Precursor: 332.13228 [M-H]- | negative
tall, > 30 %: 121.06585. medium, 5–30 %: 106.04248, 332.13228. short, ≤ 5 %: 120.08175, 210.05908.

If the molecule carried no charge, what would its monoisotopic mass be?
333.1399
From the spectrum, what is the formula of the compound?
C18H23NO3S
Identify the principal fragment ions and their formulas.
121.06585 C8H9O-, 106.04248 C7H6O-
SMILES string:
O(CCS(=O)(=O)Nc1cccc(C)c1C)c1ccc(CC)cc1
Which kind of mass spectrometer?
Orbitrap ID-X, MSn scans merged into one pseudo-MS2
Which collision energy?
merged NCE 20/30/40/60
